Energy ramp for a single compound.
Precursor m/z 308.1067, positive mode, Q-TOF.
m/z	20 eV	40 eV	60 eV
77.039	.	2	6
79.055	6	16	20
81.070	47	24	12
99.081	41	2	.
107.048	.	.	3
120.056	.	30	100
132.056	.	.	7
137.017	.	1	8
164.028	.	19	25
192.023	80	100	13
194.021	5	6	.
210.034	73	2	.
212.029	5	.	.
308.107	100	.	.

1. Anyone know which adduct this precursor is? [M+H]+
2. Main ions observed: 210.034 C8H8N3O2S+, 192.023 C8H6N3OS+, 164.028 C7H6N3S+, 99.081 C6H11O+, 81.070 C6H9+, 79.055 C6H7+
3. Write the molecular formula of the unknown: C14H17N3O3S
4. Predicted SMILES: Cn1cc(-c2nc(C(=O)OCC3CCCOC3)cs2)cn1
